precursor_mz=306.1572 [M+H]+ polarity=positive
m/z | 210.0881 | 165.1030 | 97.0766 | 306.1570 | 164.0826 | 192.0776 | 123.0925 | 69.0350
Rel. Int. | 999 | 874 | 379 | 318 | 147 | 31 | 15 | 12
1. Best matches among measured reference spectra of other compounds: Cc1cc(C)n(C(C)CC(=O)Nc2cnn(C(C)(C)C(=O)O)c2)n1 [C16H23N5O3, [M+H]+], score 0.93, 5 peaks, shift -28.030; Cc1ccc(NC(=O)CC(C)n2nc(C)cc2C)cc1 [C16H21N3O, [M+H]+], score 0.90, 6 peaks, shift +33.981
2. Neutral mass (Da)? 305.1488
3. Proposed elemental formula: C14H19N5O3
4. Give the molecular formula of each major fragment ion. 210.0881 C9H12N3O3+, 192.0776 C9H10N3O2+, 165.1030 C9H13N2O+, 164.0826 C8H10N3O+, 97.0766 C5H9N2+
5. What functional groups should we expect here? carboxylic acid; amide; pyrazole
6. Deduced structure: Cc1cc(C)n(C(C)CC(=O)Nc2cnn(CC(=O)O)c2)n1
7. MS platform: Bruker timsTOF Pro 2
8. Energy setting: 20 eV
9. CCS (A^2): 175.1
